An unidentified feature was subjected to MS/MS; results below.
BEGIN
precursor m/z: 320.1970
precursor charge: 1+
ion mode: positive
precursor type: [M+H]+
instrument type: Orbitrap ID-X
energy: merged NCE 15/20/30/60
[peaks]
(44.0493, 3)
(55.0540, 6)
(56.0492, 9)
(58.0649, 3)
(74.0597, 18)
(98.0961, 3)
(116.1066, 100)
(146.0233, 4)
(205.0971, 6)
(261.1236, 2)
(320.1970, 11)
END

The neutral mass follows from [M+H]+ as 320.1970 - 1.0073 = 319.1897 Da.
Only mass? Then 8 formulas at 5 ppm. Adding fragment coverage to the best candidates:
C17H25N3O3 +0.4 ppm, 100%
C10H25N9OS -1.7 ppm, 97%
C12H26ClN7O +3.1 ppm, 100%
Rather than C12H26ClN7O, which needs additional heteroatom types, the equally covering C17H25N3O3 is selected (+0.4 ppm, RDBE 7).
Breaking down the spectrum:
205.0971 C11H13N2O2+, loss of C6H13NO
146.0233 C8H4NO2+, loss of C9H22N2O
116.1066 C6H14NO+, loss of C11H12N2O2
98.0961 C6H12N+, loss of C11H14N2O3
74.0597 C3H8NO+, loss of C14H18N2O2
58.0649 C3H8N+, loss of C14H18N2O3
56.0492 C3H6N+, loss of C14H20N2O3
55.0540 C4H7+, loss of C13H19N3O3
44.0493 C2H6N+, loss of C15H20N2O3
Fragments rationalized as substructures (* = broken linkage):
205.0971 *C(=O)Nc1cccc(C(=O)NCCC)c1
146.0233 *C(=O)Nc1cccc(C(*)=O)c1
116.1066 *N1CCOCC(C)C1
74.0597 *CCNC(*)=O
Answer: C17H25N3O3, N1(C(=O)Nc2cccc(C(=O)NCCC)c2)CCOCC(C)C1
